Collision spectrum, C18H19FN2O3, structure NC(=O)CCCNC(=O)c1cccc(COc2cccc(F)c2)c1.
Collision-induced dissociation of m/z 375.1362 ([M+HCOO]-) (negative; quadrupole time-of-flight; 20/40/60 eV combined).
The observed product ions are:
M/Z, norm. int., assignment
111.024, 10, 
133.053, 2, C8H7NO-
200.095, 11, 
218.105, 5, 
311.121, 14, C18H16FN2O2-
329.131, 100, C18H18FN2O3-
